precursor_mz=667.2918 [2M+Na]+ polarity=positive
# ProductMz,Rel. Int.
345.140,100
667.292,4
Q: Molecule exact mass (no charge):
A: 322.1504
Q: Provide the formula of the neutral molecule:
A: C14H21F3N2O3
Q: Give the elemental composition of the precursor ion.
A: C28H42F6N4NaO6+
Q: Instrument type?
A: Bruker timsTOF Pro 2
Q: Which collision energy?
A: 20 eV
Q: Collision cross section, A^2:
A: 242.1
